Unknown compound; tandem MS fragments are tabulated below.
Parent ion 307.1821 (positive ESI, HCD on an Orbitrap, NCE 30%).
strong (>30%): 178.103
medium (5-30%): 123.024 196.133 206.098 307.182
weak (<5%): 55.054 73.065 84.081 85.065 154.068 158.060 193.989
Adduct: [M+H]+
Formula: C17H23FN2O2
Smiles: O=C(NC1CCCN(c2ccccc2F)C1)C1CCOCC1
